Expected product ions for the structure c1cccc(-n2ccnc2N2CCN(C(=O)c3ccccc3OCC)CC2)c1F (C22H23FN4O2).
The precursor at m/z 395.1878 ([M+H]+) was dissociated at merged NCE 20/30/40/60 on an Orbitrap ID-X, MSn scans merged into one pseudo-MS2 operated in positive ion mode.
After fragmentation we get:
STRONG	149.059 [C9H9O2+]; 395.187 [C22H24FN4O2+]; 65.038 [C5H5+]; 121.065 [C8H9O+]; 121.028 [C7H5O2+]
MEDIUM	95.049 [C6H7O+]; 77.038 [C6H5+]; 103.054 [C8H7+]; 121.039; 131.049 [C9H7O+]; 93.070 [C7H9+]; 51.023 [C4H3+]; 111.044; 93.033 [C6H5O+]; 91.054 [C7H7+]; 105.045 [C6H5N2+]
